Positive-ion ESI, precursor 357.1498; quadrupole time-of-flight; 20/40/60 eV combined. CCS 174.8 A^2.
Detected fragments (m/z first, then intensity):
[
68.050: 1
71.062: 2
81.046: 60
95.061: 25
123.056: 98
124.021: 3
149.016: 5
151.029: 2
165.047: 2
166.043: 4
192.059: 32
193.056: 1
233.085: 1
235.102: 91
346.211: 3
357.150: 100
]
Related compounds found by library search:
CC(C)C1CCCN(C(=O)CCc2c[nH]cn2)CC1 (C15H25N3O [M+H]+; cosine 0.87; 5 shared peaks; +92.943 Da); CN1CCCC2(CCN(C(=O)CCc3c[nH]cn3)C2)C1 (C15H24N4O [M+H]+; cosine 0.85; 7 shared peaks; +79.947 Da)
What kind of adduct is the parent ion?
[M+H]+
Suggest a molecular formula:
C17H20N6OS
Assigned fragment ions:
235.102 C11H15N4S+, 192.059 C9H10N3S+, 166.043 C7H8N3S+, 149.016 C7H5N2S+, 123.056 C6H7N2O+, 95.061 C5H7N2+, 81.046 C4H5N2+
Propose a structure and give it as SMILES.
Cc1cc2c(N3CCN(C(=O)CCc4c[nH]cn4)CC3)ncnc2s1
